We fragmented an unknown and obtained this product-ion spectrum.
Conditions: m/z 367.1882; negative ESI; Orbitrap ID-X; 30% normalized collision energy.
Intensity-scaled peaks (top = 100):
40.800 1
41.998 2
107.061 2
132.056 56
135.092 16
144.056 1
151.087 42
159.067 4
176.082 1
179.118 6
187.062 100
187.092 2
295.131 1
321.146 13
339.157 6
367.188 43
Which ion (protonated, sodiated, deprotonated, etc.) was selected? [M-H]-. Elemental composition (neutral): C19H24N6O2. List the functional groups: amide, pyridine, pyrazole. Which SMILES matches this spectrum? CCn1nc2c(c1C(=O)NCc1nnc3ccc(C)cn13)CC(C)OC2C.
